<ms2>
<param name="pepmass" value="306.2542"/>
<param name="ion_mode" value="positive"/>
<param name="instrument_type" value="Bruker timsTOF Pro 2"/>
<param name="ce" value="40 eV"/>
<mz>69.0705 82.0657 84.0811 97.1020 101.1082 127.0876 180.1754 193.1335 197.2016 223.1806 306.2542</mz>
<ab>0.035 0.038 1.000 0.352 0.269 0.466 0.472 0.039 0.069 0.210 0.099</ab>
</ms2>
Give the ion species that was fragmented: [M+H]+
Mass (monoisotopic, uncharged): 305.2467
What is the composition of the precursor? C18H32N3O+
Key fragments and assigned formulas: 180.1754 C12H22N+; 127.0876 C6H11N2O+; 101.1082 C5H13N2+; 97.1020 C7H13+; 84.0811 C5H10N+
Fragment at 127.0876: C6H11N2O+
Which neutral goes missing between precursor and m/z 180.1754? C6H10N2O
Characteristic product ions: 84.0811 = tetrahydropyridinium (piperidine type)
Neutral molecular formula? C18H31N3O
What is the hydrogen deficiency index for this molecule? 5
Groups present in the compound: tertiary amine, urea, piperidine
What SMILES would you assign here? N(C(=O)NC1CCN(C2CCC(C)CC2)CC1)C1CC=CC1
